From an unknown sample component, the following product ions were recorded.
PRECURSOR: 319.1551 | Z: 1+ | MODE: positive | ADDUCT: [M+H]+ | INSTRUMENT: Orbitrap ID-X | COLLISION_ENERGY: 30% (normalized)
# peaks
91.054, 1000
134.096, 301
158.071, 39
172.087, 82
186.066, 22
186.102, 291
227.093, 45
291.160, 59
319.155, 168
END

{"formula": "C19H18N4O", "smiles": "C1CN(Cc2ccccc2)C(=O)CN1c1cnc2ccccc2n1"}
